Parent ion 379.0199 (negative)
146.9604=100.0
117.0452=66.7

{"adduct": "[M-H]-", "formula": "C18H13BrN4O", "smiles": "c1c(C(=O)Nc2ccc(Br)c(C)c2)ncn1-c1ccc(C#N)cc1", "instrument": "Orbitrap ID-X", "collision_energy": "60% (normalized)"}
